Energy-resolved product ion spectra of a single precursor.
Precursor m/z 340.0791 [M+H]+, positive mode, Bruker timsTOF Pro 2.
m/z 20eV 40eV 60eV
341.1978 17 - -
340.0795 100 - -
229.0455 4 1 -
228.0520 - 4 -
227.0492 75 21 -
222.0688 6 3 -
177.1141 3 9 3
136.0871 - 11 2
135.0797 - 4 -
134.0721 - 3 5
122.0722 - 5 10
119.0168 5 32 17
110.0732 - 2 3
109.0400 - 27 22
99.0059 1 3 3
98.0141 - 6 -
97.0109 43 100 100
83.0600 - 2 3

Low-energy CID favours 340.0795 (C14H18N3O3S2+), whereas high-energy CID favours 97.0109 (C5H5S+).
1. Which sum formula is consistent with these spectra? C14H17N3O3S2
2. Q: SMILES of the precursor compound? Cc1c(C(=O)NCc2ccsc2)cnn1C1CCS(=O)(=O)C1
